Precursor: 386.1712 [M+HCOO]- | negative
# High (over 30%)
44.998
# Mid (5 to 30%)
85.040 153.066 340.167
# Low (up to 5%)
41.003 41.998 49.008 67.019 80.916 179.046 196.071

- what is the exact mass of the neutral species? 341.1739
- Possible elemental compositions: C15H27F3NO2P (-0.4 ppm), C14H23F4N3O2 (+1.0 ppm), C19H23N3O3 (-2.8 ppm), C13H28ClN3O5 (+3.7 ppm), C12H28N3O6P (+4.2 ppm); 19 CHNOPSFCl formulas within 5 ppm
- What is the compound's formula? C19H23N3O3
- Identify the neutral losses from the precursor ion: CH2O2 (formic acid from the adduct) to 340.167
- Substructure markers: 41.998 = cyanate
- Known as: 2-benzyl-N-{2-[(furan-2-yl)formamido]ethyl}pyrrolidine-1-carboxamide
- Connectivity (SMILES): O=C(NCCNC(=O)N1CCCC1Cc1ccccc1)c1ccco1
- Which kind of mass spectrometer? Orbitrap ID-X, MSn scans merged into one pseudo-MS2
- Energy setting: stepped or merged NCE 15/20/40/60
